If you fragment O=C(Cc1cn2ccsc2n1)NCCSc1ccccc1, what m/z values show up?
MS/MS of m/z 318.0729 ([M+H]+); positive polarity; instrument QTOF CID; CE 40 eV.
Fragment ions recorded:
[137.0172,100] "C6H5N2S+"; [109.0109,37] "C6H5S+"; [137.0426,21] "C8H9S+"; [135.0267,20] "C8H7S+"; [165.0120,18] "C7H5N2OS+"; [111.0025,7]; [139.0136,6]; [208.0545,4] "C9H10N3OS+"; [103.0543,3]; [164.0045,2] "C7H4N2OS+";
[139.0367,2]
Collision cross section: 173.9
